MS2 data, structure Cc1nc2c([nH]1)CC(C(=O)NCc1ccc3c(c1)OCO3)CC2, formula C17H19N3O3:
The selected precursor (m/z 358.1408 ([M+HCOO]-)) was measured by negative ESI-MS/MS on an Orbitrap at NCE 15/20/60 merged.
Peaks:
<peaks>
- 44.998 | 621
- 107.061 | 692
- 312.135 | 1000
</peaks>
